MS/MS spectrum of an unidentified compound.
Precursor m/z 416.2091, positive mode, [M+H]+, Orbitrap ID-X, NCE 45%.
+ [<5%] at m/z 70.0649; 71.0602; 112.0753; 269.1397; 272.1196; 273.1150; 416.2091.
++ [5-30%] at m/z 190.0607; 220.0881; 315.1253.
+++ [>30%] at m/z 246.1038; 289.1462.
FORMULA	C21H26FN5O3
SMILES	COc1ccc(-c2ncnc(N3CCN(C(=O)NC4CCOCC4)CC3)c2F)cc1
NAME	4-[5-Fluoro-6-(4-methoxyphenyl)pyrimidin-4-yl]-N-(oxan-4-yl)piperazine-1-carboxamide
